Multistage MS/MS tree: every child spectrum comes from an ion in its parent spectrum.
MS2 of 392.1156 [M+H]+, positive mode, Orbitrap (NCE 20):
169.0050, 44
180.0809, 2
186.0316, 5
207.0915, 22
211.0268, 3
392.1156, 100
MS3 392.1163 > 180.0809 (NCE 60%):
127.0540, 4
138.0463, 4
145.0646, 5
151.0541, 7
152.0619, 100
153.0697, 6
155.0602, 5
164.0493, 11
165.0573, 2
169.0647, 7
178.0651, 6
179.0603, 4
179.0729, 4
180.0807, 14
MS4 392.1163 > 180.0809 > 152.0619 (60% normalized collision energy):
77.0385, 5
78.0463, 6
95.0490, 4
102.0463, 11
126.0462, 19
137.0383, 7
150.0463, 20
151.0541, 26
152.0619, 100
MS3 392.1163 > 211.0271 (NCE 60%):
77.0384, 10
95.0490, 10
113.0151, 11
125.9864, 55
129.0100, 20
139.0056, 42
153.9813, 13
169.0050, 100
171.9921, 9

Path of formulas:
C22H19ClN3O2+ -(C9H9ClN2O2)-> C13H10N+ -(CH2N)-> C12H8+
C22H19ClN3O2+ -(C13H11N)-> C9H8ClN2O2+
Elemental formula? C22H18ClN3O2
SMILES: COc1ccc(Cl)cc1C(=O)NN=Cc1ccc2c(c1)c1ccccc1n2C
